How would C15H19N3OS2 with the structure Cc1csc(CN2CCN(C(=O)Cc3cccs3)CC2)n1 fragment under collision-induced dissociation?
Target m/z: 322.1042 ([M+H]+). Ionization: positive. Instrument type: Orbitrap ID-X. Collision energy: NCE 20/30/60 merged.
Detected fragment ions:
intermediate:
97.0105	198.1059	112.0214	70.0649	56.0493	168.0477	87.0915	194.0634	208.0250
dominant:
223.0901	99.0915	322.1042
